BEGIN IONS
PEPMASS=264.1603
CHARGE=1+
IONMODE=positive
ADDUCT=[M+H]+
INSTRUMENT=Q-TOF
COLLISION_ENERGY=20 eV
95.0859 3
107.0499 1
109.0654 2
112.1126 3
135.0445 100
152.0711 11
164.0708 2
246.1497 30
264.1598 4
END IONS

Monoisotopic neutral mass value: 263.1521. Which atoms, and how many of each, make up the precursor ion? C15H22NO3+. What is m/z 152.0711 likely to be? C8H10NO2+. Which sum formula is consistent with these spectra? C15H21NO3. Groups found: amide, phenol, alcohol, benzene ring. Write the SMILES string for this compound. Cc1ccc(C(=O)NCC(O)C2CCCC2)cc1O.
